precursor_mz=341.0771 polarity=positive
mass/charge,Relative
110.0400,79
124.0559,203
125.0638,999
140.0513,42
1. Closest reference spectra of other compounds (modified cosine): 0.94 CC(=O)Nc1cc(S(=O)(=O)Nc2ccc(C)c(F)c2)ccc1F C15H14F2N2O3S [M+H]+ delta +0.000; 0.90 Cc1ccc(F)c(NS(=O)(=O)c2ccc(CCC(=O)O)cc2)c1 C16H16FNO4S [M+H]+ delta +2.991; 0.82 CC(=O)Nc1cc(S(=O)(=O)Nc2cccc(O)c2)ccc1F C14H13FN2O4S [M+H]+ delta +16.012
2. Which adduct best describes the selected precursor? [M+H]+
3. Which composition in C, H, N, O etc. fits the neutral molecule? C15H14F2N2O3S
4. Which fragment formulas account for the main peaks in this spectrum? 124.0559 C7H7FN+; 110.0400 C6H5FN+
5. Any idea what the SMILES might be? CC(=O)Nc1cc(S(=O)(=O)Nc2cc(C)ccc2F)ccc1F
6. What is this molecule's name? N-{2-fluoro-5-[(2-fluoro-5-methylphenyl)sulfamoyl]phenyl}acetamide
7. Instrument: Bruker timsTOF Pro 2
8. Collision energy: 40 eV
9. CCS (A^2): 164.0
